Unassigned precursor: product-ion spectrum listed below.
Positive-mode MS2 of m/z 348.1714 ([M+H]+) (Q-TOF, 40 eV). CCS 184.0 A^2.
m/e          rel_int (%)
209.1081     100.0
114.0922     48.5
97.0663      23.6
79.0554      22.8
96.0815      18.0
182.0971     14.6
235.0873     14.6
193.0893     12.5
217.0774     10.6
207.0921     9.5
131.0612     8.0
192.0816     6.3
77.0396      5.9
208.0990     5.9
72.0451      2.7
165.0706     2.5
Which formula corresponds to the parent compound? C21H21N3O2. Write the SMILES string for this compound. O=C(Nc1c(-c2ccccc2)[nH]c2ccccc12)NC1CC2CCC1O2.
